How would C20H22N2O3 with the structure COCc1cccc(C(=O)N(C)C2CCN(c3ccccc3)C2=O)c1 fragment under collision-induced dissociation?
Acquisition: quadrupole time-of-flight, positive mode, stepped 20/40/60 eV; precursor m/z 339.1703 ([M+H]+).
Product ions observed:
77.039 2
89.039 32
91.055 6
119.049 6
121.065 13
149.060 100
307.145 19
339.171 7
Collision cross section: 185.5
